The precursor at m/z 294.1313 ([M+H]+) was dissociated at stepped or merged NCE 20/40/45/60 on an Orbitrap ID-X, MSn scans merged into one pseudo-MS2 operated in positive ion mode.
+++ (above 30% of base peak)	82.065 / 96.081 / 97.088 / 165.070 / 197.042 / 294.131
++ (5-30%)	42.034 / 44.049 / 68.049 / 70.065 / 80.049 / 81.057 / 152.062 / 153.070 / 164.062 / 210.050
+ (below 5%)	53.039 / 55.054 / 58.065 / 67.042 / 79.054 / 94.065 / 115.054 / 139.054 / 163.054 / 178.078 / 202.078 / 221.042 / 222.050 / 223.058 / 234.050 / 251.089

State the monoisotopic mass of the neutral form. 293.1238. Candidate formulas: C19H19NS (+0.7 ppm), C6H18F3N7OS (-1.8 ppm), C11H23N3O2S2 (+2.9 ppm), C8H19ClF3N5O (+3.4 ppm), C9H20N5O4P (-4.3 ppm); 15 CHNOPSFCl formulas within 5 ppm. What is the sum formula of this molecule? C19H19NS. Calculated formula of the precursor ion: C19H20NS+. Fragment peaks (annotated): 197.042 C13H9S+, 96.081 C6H10N+, 82.065 C5H8N+. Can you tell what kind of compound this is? Organoheterocyclic compounds > Benzothiopyrans > 1-benzothiopyrans. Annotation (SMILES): CN1CCC(=C2c3ccccc3Sc3ccccc32)CC1. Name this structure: pimethixene.
